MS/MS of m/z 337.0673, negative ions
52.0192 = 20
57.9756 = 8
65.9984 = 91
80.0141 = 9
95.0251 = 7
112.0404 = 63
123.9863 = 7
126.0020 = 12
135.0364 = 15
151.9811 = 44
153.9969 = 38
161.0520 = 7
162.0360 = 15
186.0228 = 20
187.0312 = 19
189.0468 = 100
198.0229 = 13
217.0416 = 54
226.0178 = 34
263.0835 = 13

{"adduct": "[M-H]-", "neutral_mass": "338.0737", "formula": "C15H15FN2O4S", "fragments": "189.0468 C10H6FN2O-, 112.0404 C5H6NO2-, 65.9984 C3NO-", "groups": "ester, amide, lactam, thioether, benzene ring, aryl fluoride", "smiles": "CCOC(=O)C=C1SCC(=O)N1CC(=O)Nc1cccc(F)c1", "instrument": "Orbitrap ID-X, MSn scans merged into one pseudo-MS2", "collision_energy": "merged NCE 20/30/40/60"}
